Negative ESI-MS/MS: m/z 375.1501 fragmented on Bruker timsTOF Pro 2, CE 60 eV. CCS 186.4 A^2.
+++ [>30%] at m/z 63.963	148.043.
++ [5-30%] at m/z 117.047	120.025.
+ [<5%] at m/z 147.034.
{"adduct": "[M-H]-", "formula": "C18H24N4O3S", "fragments": "148.043 C5H10NO2S-; 117.047 C7H5N2-; 63.963 O2S-", "smiles": "C1C(S(=O)(=O)NC2CCCC2)CCCN1C(=O)c1cn2ccccc2n1", "name": "N-cyclopentyl-1-{imidazo[1,2-a]pyridine-2-carbonyl}piperidine-3-sulfonamide"}
